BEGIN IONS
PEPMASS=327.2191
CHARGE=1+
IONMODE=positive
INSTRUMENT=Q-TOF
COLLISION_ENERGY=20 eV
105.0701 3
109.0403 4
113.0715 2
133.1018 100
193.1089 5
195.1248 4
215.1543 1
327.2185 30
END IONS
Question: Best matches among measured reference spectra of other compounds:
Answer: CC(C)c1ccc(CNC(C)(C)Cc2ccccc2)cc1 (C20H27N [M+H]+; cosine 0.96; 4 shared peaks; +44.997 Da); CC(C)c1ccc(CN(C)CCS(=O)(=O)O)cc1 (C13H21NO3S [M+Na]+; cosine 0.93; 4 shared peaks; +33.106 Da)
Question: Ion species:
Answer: [M+H]+
Question: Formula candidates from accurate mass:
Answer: C16H27FN4O2 (+0.1 ppm), C17H31N2O2P (-1.5 ppm), C19H26N4O (+3.6 ppm), C14H26F4N4 (+7.6 ppm), C18H30O5 (+7.7 ppm); 18 CHNOPSFCl formulas within 10 ppm
Question: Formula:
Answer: C19H26N4O
Question: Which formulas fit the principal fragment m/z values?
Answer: 195.1248 C9H15N4O+, 193.1089 C9H13N4O+, 133.1018 C10H13+, 109.0403 C5H5N2O+, 105.0701 C8H9+
Question: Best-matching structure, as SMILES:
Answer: c1c(C(=O)N2CCN(Cc3ccc(C(C)C)cc3)CC2)cnn1C
Question: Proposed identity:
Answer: 1-(1-methyl-1H-pyrazole-4-carbonyl)-4-{[4-(propan-2-yl)phenyl]methyl}piperazine
